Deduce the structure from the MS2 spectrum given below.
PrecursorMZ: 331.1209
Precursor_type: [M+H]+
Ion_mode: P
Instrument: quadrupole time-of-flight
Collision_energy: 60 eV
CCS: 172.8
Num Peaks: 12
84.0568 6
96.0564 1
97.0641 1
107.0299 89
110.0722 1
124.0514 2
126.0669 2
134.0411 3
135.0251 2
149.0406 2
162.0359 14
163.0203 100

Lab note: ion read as [M+H]+, so M = 331.1209 - 1.0073 = 330.1136 Da.
Mass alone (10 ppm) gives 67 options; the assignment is C16H15FN4O3, error +2.4 ppm, RDBE 11.
Key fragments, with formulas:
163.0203 C9H4FO2+, loss of C7H12N4O
162.0359 C9H5FNO+, loss of C7H11N3O2
134.0411 C8H5FN+, loss of C8H11N3O3
107.0299 C7H4F+, loss of C9H12N4O3
84.0568 C3H6N3+, loss of C13H10FNO3
Fragmentation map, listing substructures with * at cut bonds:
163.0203 *C(=O)c1cc2cc(F)ccc2o1
84.0568 *c1nncn1C
We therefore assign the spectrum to Cn1cnnc1C1CN(C(=O)c2cc3cc(F)ccc3o2)CCO1, a compound of formula C16H15FN4O3.
